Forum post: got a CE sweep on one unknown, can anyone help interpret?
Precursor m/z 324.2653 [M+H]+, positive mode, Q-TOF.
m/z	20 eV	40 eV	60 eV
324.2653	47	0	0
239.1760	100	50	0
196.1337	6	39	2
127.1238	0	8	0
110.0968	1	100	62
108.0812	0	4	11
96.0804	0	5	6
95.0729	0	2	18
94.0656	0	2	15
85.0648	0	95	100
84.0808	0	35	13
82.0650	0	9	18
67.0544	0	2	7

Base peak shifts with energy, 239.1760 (C13H23N2O2+) first, then 85.0648 (C5H9O+) at the top of the ramp.
{"formula": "C18H33N3O2", "smiles": "C1COC(C(=O)NCC2(N3CCCCC3)CCN(C)CC2)C1C"}
